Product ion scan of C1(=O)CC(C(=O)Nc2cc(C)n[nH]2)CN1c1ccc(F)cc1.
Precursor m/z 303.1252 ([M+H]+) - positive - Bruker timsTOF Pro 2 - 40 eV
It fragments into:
(124.056, 100) "C7H7FN+"
(134.072, 83) "C7H8N3+"
(152.082, 67) "C7H10N3O+"
(180.077, 20) "C8H10N3O2+"
(98.072, 17) "C4H8N3+"
(110.072, 5)
(97.045, 4) "C6H6F+"
(162.066, 4) "C8H8N3O+"
Collision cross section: 174.6
